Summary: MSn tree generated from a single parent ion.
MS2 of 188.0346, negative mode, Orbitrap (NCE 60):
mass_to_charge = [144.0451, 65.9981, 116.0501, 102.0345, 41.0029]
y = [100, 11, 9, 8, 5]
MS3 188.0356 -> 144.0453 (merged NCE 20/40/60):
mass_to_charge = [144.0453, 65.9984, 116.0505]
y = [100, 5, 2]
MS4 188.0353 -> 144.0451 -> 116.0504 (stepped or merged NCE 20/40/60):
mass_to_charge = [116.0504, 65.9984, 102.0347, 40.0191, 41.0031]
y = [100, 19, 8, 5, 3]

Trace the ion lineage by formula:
C10H6NO3- -(CO2)-> C9H6NO- -(CO)-> C8H6N-
adduct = [M-H]-
formula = C10H7NO3
class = Quinolines and derivatives / Quinoline carboxylic acids
np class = Alkaloids / Anthranilic acid alkaloids
smiles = c1cccc2[nH]c(C(=O)O)cc(=O)c12
name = kynurenic acid
main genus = Homo
